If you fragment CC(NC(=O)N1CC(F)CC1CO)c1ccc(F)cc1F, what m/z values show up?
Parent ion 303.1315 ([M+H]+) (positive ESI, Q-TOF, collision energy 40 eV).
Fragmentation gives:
145.077 (3) <C6H10FN2O+>
141.051 (83) <C8H7F2+>
121.045 (23)
120.082 (66) <C5H11FNO+>
102.072 (100) <C5H9FN+>
101.039 (14) <C8H5+>
100.076 (7) <C5H10NO+>
82.066 (32) <C5H8N+>
80.050 (4) <C5H6N+>
